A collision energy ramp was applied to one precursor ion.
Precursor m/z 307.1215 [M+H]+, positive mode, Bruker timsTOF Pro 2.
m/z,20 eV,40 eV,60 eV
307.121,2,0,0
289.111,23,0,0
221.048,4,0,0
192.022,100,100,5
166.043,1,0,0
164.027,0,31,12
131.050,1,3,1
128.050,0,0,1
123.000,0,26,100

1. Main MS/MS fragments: 289.111 C16H18ClN2O+, 192.022 C10H7ClNO+, 164.027 C9H7ClN+
2. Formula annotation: C16H19ClN2O2
3. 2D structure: Cn1c(C(=O)NCC2CCCC2O)c(Cl)c2ccccc21
